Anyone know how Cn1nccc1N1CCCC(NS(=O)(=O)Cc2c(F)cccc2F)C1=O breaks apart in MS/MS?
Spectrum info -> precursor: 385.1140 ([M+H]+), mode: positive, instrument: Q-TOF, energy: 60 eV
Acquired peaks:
81.0452 25 C4H5N2+
82.0530 32 C4H6N2+
95.0608 40 C5H7N2+
99.0560 16
108.0563 77
109.0769 21
110.0720 95
122.0723 100
123.0798 60
124.0513 30
127.0362 84 C7H5F2+
136.0877 16
